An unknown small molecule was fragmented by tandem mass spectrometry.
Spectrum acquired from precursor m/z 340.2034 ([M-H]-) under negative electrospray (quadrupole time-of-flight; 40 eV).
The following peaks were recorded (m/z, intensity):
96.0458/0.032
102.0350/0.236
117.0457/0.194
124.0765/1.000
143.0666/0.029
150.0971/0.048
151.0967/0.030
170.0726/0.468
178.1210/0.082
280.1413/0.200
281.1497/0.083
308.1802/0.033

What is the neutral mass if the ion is [M-H]-? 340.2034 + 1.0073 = 341.2107 Da.
How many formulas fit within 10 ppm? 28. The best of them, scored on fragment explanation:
C11H29FN7O2P +0.7 ppm, 64%
C20H27N3O2 +1.0 ppm, 79%
C17H28FN3O3 -2.3 ppm, 66%
C13H24FN9O +5.5 ppm, 61%
Of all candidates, C20H27N3O2 explains the product ions best (+1.0 ppm, RDBE 9).
Main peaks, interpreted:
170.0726 C10H8N3-, loss of C10H18O2
124.0765 C7H10NO-, loss of C13H16N2O
117.0457 C7H5N2-, loss of C13H21NO2
102.0350 C7H4N-, loss of C13H22N2O2
96.0458 C5H6NO-, loss of C15H20N2O
Identified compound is N-[1-(4-cyanophenyl)piperidin-4-yl]-1-(2-methoxyethyl)cyclobutane-1-carboxamide; C20H27N3O2; COCCC1(C(=O)NC2CCN(c3ccc(C#N)cc3)CC2)CCC1
